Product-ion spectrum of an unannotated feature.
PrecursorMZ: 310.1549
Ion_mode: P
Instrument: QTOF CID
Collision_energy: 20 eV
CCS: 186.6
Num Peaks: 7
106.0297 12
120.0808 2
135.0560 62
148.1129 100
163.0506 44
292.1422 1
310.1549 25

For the [M+H-H2O]+ case the neutral comes to 310.1549 + 17.0033 = 327.1582 Da.
Formula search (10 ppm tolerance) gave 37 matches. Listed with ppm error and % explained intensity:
C18H21N3O3 -0.3 ppm, 99%
C12H22N7O2P +2.8 ppm, 100%
C11H18FN9O2 +4.4 ppm, 100%
Result: C18H21N3O3 (-0.3 ppm, RDBE 10). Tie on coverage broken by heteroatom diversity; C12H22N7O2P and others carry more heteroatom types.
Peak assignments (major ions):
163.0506 C8H7N2O2+, loss of C10H13N
148.1129 C10H14N+, loss of C8H6N2O2
135.0560 C7H7N2O+, loss of C11H13NO
106.0297 C6H4NO+, loss of C12H16N2O
Substructure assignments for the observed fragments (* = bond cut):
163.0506 *Cn1cnc2c(c1=O)COCC2
These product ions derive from n1cn(CC(=O)N(C)Cc2ccccc2C)c(=O)c2c1CCOC2, molecular formula C18H21N3O3.
